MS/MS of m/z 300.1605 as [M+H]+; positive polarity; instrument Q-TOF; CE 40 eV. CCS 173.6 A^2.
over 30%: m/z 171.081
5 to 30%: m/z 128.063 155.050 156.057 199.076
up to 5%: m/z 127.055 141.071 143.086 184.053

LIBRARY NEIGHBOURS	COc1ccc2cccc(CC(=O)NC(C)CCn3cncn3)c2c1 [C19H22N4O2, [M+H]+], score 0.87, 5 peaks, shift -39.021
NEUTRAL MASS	299.1521
FORMULA	C18H21NO3
FRAGMENTS	199.076 C13H11O2+; 171.081 C12H11O+; 156.057 C11H8O+; 155.050 C11H7O+; 143.086 C11H11+; 141.071 C11H9+; 128.063 C10H8+
RDBE	9
GROUPS	ester, methoxy, secondary amine, benzene ring
SMILES	C1CCOCC1NC(C(=O)OC)c1ccc2ccccc2c1
